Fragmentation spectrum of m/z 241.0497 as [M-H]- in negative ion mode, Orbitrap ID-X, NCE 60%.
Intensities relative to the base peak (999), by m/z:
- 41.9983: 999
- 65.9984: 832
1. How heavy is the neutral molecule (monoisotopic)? 242.0571
2. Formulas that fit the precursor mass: C9H11ClN4O2 (-0.3 ppm), C8H11N4O3P (+0.4 ppm), C15H11FS (+1.8 ppm), C5H9F3N6S (+3.4 ppm); 12 CHNOPSFCl formulas within 5 ppm
3. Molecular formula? C9H11ClN4O2
4. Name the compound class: Organoheterocyclic compounds > Diazines > Pyrimidines and pyrimidine derivatives
5. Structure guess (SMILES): N=C1CCCN1Cc1nc(O)nc(O)c1Cl
6. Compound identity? Tipiracil
